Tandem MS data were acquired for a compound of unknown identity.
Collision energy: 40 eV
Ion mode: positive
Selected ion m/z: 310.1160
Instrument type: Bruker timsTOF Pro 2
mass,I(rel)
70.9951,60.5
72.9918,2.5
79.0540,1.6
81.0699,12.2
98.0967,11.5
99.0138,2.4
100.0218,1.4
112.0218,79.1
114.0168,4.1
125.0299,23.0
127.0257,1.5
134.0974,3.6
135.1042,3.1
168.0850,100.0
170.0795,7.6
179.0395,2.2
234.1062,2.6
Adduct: [M+H]+
Formula: C13H19N5S2
Smiles: CC(C)CCc1nc(CSc2nc(N)cc(N)n2)cs1
